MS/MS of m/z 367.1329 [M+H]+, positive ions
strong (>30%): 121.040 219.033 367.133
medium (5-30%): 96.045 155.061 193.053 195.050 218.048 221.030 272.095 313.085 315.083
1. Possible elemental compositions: C12H25F2O8P (+0.3 ppm), C9H22Cl2F2N8O (-1.5 ppm), C12H21Cl2FN8 (+1.6 ppm), C20H19ClN4O (+2.4 ppm), C13H15F5N6O (+7.8 ppm); 113 CHNOPSFCl formulas within 10 ppm
2. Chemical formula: C20H19ClN4O
3. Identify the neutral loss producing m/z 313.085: C4H6
4. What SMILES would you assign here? Cc1cn(-c2ccccc2Cl)nc1C(=O)N(CC1CC1)c1cccnc1
5. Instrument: Bruker timsTOF Pro 2
6. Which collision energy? stepped 20/40/60 eV
7. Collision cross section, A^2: 187.5
